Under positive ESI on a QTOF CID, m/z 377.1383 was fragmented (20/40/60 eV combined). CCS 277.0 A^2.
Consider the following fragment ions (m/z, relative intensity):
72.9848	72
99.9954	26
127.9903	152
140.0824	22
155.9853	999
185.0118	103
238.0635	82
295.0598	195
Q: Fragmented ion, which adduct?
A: [M+H]+
Q: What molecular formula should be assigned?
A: C18H21ClN4O3
Q: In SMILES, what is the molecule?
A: O=C(NCc1nc(C2CC2)no1)c1cnc(OC2CCCCC2)c(Cl)c1
